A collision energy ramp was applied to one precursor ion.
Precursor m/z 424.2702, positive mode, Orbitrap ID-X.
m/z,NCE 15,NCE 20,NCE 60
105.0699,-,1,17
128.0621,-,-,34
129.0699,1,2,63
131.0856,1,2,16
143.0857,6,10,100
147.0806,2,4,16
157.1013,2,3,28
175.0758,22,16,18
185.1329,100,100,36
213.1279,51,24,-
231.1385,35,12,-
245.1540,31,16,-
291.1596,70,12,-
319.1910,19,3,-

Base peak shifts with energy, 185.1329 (C14H17+) first, then 143.0857 (C11H11+) at the top of the ramp.
ADDUCT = [M+NH4]+
FORMULA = C23H34O6
SMILES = C=C1C(=O)OC2CC(C)=C(C(C)CCCOC(C)=O)C(OC(=O)CC(C)CC)C12
